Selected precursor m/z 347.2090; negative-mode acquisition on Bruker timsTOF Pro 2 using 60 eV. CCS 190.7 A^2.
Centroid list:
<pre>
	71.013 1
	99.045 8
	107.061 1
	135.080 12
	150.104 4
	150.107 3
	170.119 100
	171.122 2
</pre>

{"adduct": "[M-H]-", "neutral_mass": "348.2161", "precursor_ion": "C18H27N4O3-", "fragments": "170.119 C9H16NO2-; 135.080 C9H11O-; 99.045 C5H7O2-", "formula": "C18H28N4O3", "rdbe": "7", "groups": "carboxylic acid; urea; pyridine", "smiles": "Cc1ccc(NC(=O)NC(C)C2CC(C(=O)O)C2(C)C)c(N(C)C)n1"}
